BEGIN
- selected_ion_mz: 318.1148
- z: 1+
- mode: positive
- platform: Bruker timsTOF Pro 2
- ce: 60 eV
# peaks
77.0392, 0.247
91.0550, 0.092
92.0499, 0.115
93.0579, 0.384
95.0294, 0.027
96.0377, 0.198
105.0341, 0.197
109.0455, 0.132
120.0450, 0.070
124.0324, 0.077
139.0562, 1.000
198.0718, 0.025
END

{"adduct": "[M+H]+", "neutral_mass": "317.1063", "precursor_ion": "C17H17FNO4+", "fragments": "139.0562 C8H8FO+, 109.0455 C7H6F+, 96.0377 C6H5F+", "diagnostic_ions": "109.0455 = fluorobenzyl", "formula": "C17H16FNO4", "rdbe": "10", "groups": "ester; amide; methoxy; benzene ring; aryl fluoride", "smiles": "COC(=O)c1ccc(NC(=O)Cc2ccc(OC)c(F)c2)cc1"}
